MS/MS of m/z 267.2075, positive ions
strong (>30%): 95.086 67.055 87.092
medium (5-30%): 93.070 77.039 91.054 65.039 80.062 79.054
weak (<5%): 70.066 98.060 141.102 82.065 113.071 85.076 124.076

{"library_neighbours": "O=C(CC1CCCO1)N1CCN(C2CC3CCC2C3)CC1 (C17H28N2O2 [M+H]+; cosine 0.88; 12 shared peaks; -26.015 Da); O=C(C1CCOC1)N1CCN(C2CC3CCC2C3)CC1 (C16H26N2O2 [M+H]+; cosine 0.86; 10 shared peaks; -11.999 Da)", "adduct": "[M+H]+", "candidate_formulas": "C8H26N8S (+0.4 ppm), C12H27FN2O3 (-1.3 ppm), C15H26N2O2 (+3.0 ppm), C10H27ClN6 (+6.2 ppm), C8H23FN8O (+8.8 ppm)", "formula": "C15H26N2O2", "smiles": "COCCC(=O)N1CCN(C2CC3CCC2C3)CC1", "instrument": "Bruker timsTOF Pro 2", "collision_energy": "60 eV", "ccs": "162.7"}
